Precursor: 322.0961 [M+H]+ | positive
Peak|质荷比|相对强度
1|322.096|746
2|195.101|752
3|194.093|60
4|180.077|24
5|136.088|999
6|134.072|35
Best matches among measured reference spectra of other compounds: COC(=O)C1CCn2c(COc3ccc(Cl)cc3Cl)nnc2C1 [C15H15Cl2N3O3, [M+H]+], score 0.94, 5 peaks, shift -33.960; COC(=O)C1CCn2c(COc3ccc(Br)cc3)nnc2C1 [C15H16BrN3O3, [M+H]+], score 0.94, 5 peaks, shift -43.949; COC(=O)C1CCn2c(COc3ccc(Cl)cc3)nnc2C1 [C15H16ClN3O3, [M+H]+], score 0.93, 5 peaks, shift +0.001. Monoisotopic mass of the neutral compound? 321.0880. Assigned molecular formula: C15H16ClN3O3. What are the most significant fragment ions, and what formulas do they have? 136.088 C7H10N3+, 134.072 C7H8N3+. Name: methyl 3-[(4-chlorophenoxy)methyl]-5H,6H,7H,8H-[1,2,4]triazolo[4,3-a]pyridine-6-carboxylate. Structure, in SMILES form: COC(=O)C1CCc2nnc(COc3ccc(Cl)cc3)n2C1. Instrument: Bruker timsTOF Pro 2. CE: 20/40/60 eV combined. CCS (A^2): 176.3.
